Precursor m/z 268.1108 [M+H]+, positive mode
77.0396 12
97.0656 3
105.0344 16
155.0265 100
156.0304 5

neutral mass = 267.1026
formula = C14H18ClNO2
groups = amide; methoxy; benzene ring; aryl chloride
smiles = COc1ccc(CNC(=O)C2CC2(C)C)cc1Cl
instrument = Bruker timsTOF Pro 2
collision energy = 40 eV
ccs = 165.5
